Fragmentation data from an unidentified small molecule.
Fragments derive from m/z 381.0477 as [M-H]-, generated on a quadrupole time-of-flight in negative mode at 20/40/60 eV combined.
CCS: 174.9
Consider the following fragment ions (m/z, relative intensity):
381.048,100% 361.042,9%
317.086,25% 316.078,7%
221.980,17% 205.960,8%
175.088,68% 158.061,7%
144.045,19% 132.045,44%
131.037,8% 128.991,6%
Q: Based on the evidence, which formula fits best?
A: C17H16ClFN2O3S
Q: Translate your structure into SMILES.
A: O=C1Cc2ccccc2N1CCNS(=O)(=O)Cc1ccc(Cl)c(F)c1
